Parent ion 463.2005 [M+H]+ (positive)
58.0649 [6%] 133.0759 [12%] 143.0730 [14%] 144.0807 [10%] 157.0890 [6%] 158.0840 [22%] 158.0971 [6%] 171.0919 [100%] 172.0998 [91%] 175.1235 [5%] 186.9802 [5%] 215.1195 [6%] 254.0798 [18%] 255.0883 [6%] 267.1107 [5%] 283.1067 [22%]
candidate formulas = C17H28ClF5N6O (-0.2 ppm), C25H26F4N2O2 (+0.4 ppm), C26H30F3O2P (-0.7 ppm), C22H27F5N2O3 (-2.1 ppm), C24H31ClN2O5 (+2.3 ppm); 112 CHNOPSFCl formulas within 5 ppm
formula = C25H26F4N2O2
precursor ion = C25H27F4N2O2+
rdbe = 12
class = Aminoquinolines and derivatives
smiles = Cc1ccc2c(NCC(O)(CC(C)(C)c3cc(F)cc4c3OCC4)C(F)(F)F)cccc2n1
name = Mapracorat
instrument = Orbitrap ID-X
collision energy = NCE 60%
